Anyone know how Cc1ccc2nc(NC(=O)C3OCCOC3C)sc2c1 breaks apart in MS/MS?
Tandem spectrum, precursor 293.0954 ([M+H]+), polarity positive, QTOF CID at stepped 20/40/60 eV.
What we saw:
     peak_mz    intensity
     101.060           30
     138.038            9
     165.049          100
     191.028           21
     203.065           15
     265.101           33
     293.096           99
Collision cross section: 167.3
